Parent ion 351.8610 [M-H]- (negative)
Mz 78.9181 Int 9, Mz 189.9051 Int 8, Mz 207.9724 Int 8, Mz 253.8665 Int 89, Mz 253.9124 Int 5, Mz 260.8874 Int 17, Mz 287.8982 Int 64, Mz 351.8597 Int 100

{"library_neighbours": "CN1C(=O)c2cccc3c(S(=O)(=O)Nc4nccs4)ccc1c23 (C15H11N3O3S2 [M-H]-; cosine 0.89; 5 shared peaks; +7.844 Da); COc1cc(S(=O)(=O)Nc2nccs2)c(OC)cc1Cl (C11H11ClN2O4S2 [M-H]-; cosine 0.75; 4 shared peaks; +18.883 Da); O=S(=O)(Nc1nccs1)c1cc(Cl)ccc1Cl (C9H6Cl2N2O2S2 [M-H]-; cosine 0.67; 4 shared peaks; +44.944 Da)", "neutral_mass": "352.8695", "formula": "C8H5BrClN3O2S2", "smiles": "c1(Br)cc(S(=O)(=O)Nc2nccs2)cnc1Cl", "instrument": "Orbitrap ID-X", "collision_energy": "NCE 20"}
